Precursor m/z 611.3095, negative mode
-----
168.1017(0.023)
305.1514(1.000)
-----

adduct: [2M-H]-
formula: C16H22N2O4
fragments: 305.1514 C16H21N2O4-
smiles: Cc1noc(C)c1CC(=O)N1C(C(=O)O)CC2CCCCC21
instrument: Bruker timsTOF Pro 2
collision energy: 20 eV
ccs: 247.7
